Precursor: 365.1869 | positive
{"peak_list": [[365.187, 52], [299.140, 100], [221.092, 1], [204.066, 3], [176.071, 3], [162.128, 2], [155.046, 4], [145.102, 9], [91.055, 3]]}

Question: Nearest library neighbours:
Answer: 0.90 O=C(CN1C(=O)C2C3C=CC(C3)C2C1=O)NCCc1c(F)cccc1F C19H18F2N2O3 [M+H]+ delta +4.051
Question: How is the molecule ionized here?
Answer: [M+H]+
Question: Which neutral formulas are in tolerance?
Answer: C10H27F2N6O4P (-0.9 ppm), C22H24N2O3 (+2.6 ppm), C22H24F4 (-4.9 ppm); 59 CHNOPSFCl formulas within 10 ppm
Question: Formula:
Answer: C22H24N2O3
Question: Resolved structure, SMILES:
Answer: c1ccccc1C1(CNC(=O)CN2C(=O)C3C4C=CC(C4)C3C2=O)CCC1
Question: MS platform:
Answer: Bruker timsTOF Pro 2
Question: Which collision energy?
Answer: 20 eV
Question: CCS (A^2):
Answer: 186.2
